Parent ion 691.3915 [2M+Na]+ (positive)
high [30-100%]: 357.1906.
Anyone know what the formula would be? C17H26N4O3
Which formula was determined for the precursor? C34H52N8NaO6+
Instrument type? Bruker timsTOF Pro 2
Collision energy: 20/40/60 eV combined
Collision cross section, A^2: 255.2
